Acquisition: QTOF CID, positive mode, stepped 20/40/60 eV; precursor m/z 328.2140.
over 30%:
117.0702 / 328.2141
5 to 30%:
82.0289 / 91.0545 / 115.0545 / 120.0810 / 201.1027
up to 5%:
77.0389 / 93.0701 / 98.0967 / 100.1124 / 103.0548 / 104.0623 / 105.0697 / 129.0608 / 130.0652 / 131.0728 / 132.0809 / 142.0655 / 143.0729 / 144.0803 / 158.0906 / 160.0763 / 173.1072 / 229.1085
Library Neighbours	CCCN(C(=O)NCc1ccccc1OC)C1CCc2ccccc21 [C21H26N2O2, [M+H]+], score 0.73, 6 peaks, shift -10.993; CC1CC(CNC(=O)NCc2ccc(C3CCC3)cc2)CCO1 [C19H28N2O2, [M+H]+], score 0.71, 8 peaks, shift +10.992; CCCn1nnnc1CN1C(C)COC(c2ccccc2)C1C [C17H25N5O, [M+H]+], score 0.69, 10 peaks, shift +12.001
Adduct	[M+H]+
Neutral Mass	327.2059
Formula	C18H25N5O
Fragments	117.0702 C9H9+; 115.0545 C9H7+; 91.0545 C7H7+
Groups	amide; tertiary amine; benzene ring; piperidine
Smiles	C(NC(=O)c1cnnn1C)c1ccc(CN2CCC(C)CC2)cc1
